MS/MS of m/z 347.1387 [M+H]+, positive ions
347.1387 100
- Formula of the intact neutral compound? C21H18N2O3
- Annotated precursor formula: C21H19N2O3+
- Detected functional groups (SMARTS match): amide; benzene ring; pyridine; furan
- Identify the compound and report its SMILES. CCOc1ccc(NC(=O)c2oc3ccccc3c2C)c2cccnc12
- Instrument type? Orbitrap ID-X
- Energy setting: NCE 20
